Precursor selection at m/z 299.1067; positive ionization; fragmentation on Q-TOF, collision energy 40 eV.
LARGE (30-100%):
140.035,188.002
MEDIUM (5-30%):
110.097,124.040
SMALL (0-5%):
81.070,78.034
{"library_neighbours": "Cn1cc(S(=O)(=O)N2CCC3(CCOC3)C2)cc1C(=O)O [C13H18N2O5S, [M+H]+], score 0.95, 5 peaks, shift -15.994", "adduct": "[M+H]+", "formula": "C13H18N2O4S", "precursor_ion": "C13H19N2O4S+", "smiles": "Cn1cc(S(=O)(=O)N2CC3CCCC3C2)cc1C(=O)O"}
